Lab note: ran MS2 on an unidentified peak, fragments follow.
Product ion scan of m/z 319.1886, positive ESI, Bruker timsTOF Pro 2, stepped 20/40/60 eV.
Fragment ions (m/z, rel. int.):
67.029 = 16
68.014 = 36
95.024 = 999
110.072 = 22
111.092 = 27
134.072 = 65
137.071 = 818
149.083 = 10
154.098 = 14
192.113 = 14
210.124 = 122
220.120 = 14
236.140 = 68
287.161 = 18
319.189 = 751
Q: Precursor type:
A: [M+H]+
Q: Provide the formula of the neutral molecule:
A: C15H22N6O2
Q: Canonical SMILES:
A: COC1CC(c2nc(C)n[nH]2)N(C(=O)c2cn(C(C)C)cn2)C1
